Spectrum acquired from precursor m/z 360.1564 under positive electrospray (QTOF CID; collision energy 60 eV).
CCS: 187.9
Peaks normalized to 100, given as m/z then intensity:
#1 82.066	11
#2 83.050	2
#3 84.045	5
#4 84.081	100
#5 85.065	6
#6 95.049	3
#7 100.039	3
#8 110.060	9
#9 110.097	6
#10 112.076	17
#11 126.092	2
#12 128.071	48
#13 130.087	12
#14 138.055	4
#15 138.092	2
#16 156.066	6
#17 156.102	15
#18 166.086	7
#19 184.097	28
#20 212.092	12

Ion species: [M+H]+. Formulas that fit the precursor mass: C24H19F2N (+1.6 ppm), C18H21N3O5 (+2.8 ppm), C13H22ClN7O3 (+5.2 ppm); 65 CHNOPSFCl formulas within 10 ppm. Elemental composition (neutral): C18H21N3O5. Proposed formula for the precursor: C18H22N3O5+. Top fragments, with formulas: 184.097 C9H14NO3+, 156.102 C8H14NO2+, 130.087 C6H12NO2+, 128.071 C6H10NO2+, 112.076 C6H10NO+, 110.060 C6H8NO+, 84.081 C5H10N+, 82.066 C5H8N+. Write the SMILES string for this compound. COc1ccc(-c2noc(CCC(=O)N3CCC(C)(C(=O)O)C3)n2)cc1.
